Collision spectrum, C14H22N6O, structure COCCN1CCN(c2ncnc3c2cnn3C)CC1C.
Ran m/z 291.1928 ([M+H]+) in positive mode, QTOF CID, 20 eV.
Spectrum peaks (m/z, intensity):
116.1077 (2%) [C6H14NO+] / 142.1234 (3%) [C8H16NO+] / 176.0940 (82%) [C8H10N5+] / 190.1094 (89%) [C9H12N5+] / 216.1251 (100%) [C11H14N5+] / 291.1933 (97%) [C14H23N6O+]
Ion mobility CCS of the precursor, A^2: 171.3
